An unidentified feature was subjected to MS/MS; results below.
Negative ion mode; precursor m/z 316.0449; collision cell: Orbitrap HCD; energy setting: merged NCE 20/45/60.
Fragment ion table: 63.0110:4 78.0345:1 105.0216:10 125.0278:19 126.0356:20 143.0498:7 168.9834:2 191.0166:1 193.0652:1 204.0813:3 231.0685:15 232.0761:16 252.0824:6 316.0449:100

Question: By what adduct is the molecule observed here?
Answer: [M-H]-
Question: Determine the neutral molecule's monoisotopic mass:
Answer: 317.0522
Question: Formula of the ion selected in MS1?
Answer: C16H11FNO3S-
Question: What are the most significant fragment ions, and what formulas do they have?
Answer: 126.0356 C6H5FNO-; 105.0216 C6H3NO-
Question: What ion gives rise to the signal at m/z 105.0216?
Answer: C6H3NO-
Question: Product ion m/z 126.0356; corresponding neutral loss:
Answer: C10H6O2S
Question: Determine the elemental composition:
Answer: C16H12FNO3S
Question: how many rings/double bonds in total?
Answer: 11
Question: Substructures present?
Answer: phenol, aniline nitrogen, sulfonamide, benzene ring, aryl fluoride
Question: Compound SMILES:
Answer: O=S(=O)(Nc1cccc(O)c1F)c1cccc2ccccc12
